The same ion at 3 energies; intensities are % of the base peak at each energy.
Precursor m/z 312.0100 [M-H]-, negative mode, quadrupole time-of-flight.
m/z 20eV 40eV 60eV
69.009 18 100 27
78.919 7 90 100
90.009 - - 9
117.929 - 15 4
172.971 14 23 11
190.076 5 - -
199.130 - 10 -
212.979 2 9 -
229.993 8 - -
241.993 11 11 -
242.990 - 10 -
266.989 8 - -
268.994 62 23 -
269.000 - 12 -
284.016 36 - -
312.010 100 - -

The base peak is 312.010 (C10H11BrN5O2-) when the collision energy is low and 78.919 (Br-) when it is high.
Give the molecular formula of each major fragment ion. 284.016 C9H11BrN5O-, 241.993 C8H9BrN3O-, 172.971 C5H6BrN2-, 78.919 Br-, 69.009 C2HN2O-. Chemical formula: C10H12BrN5O2. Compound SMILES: CCc1n[nH]c(C(=O)N(C)Cc2ncon2)c1Br.
